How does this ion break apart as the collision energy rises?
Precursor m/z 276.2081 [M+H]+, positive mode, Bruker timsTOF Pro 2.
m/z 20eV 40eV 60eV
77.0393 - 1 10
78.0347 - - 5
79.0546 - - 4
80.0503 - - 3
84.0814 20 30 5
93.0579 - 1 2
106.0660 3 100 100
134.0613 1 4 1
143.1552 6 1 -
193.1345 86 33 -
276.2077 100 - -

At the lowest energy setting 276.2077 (C16H26N3O+) is the base peak; at the highest, 106.0660 (C7H8N+) is.
1. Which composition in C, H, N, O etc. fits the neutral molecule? C16H25N3O
2. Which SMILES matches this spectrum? CCCN(C(=O)CCc1ccncc1)C1CCNCC1
